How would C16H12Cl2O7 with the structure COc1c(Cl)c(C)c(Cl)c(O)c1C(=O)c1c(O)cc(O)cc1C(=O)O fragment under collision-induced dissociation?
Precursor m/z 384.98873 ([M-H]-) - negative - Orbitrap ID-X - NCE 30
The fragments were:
Intense, > 30 %: 308.97116 193.01392
Moderate, 5–30 %: 190.96703
Faint, ≤ 5 %: 149.02458 135.00886 204.98244
